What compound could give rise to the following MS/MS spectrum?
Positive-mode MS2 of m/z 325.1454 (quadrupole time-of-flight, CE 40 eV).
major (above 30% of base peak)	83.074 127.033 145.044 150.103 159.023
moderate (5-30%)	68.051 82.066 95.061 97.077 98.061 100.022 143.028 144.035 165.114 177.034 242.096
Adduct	[M+H]+
Precursor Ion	C13H21N6O2S+
Formula	C13H20N6O2S
Groups	sulfonamide; piperidine; imidazole
Smiles	CCn1cnc(S(=O)(=O)N2CCCCC2c2n[nH]c(C)n2)c1
